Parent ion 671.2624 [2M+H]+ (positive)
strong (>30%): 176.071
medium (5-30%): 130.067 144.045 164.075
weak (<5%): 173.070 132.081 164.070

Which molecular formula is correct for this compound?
C19H17N3O3
Write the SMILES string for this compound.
O=C(NCc1ccc(N2CCOC2=O)cc1)c1cc2ccccc2[nH]1
Which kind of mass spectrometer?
Bruker timsTOF Pro 2
Collision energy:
40 eV
CCS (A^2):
241.4
